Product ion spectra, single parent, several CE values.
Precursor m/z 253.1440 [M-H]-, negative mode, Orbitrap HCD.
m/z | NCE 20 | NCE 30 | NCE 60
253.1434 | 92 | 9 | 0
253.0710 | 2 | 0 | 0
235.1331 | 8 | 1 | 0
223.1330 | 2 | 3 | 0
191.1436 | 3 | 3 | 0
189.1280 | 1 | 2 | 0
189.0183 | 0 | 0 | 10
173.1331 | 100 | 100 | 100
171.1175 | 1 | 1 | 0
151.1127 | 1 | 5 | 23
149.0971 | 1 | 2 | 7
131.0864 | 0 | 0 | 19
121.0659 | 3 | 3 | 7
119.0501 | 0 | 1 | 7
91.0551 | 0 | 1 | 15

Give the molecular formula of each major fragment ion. 173.1331 C13H17-; 151.1127 C10H15O-; 131.0864 C10H11-; 91.0551 C7H7-
Formula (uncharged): C14H22O4
Substance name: Gliocladic acid
Canonical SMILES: CC(C)C1CCC(CO)=CC1C=C(CO)C(=O)O
Reported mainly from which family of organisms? Hypocreaceae
